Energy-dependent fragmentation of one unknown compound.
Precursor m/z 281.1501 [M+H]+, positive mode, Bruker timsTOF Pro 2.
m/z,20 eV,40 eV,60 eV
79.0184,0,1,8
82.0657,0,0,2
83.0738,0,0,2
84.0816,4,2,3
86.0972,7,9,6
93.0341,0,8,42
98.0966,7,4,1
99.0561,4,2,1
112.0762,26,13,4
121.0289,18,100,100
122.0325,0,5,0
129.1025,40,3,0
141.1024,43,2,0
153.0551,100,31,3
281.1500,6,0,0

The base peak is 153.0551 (C8H9O3+) when the collision energy is low and 121.0289 (C7H5O2+) when it is high.
formula	C14H20N2O4
smiles	C=C(C)CN(C)C(=O)NCc1cc(C(=O)OC)c(C)o1
name	methyl 2-methyl-5-({[methyl(2-methylprop-2-en-1-yl)carbamoyl]amino}methyl)furan-3-carboxylate
